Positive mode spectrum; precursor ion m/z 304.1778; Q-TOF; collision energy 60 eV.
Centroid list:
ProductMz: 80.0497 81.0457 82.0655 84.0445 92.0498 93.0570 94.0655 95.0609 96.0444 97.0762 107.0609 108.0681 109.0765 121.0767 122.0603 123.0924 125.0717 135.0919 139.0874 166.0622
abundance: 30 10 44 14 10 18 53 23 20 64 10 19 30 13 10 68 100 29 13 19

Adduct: [M+H]+
Neutral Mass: 303.1695
Precursor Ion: C15H22N5O2+
Fragments: 135.0919 C8H11N2+, 125.0717 C6H9N2O+, 123.0924 C7H11N2+, 109.0765 C6H9N2+, 97.0762 C5H9N2+, 95.0609 C5H7N2+, 94.0655 C6H8N+, 80.0497 C5H6N+
Formula: C15H21N5O2
Rdbe: 8
Groups: tertiary amine, pyrazole, pyrimidine
Smiles: Cc1cc(C)n(C2CN(Cc3cc(=O)n(C)c(=O)n3C)C2)n1
